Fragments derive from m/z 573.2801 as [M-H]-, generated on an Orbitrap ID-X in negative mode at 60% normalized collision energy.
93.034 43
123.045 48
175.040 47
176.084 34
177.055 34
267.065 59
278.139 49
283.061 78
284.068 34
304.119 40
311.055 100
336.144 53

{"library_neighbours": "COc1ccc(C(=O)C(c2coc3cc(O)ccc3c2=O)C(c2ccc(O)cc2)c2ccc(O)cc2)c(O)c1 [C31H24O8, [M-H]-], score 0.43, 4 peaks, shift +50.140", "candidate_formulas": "C31H46ClF3O2S (+2.5 ppm), C30H42N2O9 (-2.9 ppm), C29H42F4N2O3S (+3.7 ppm); 181 CHNOPSFCl formulas within 5 ppm", "formula": "C30H42N2O9", "smiles": "CCc1c(O)cc(O)c(C(=O)c2ccc(OCCN3CCOCC3)c(OC)c2)c1CC(=O)N(CCOC)CCOC"}
